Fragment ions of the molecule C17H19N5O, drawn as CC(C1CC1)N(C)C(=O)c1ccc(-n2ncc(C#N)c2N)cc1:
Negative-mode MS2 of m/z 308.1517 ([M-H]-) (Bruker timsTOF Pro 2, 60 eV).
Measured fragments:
90.0106	100	C4N3-
116.0388	9
64.0073	6	C3N2-
172.0514	3
182.0575	3
